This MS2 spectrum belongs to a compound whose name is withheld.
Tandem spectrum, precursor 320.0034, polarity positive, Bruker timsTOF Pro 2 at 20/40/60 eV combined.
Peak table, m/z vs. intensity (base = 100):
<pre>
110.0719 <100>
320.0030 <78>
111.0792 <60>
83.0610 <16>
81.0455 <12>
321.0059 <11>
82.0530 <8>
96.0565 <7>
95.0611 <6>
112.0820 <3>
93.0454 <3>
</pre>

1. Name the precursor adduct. [M+H]+
2. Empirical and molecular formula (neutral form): C11H11Cl2N3O2S
3. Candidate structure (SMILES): CN(c1ccn(C)n1)S(=O)(=O)c1cccc(Cl)c1Cl
